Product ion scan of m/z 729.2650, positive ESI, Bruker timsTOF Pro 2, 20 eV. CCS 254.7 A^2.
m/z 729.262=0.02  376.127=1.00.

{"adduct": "[2M+Na]+", "formula": "C19H19N3O4", "fragments": "376.127 C19H19N3NaO4+"}
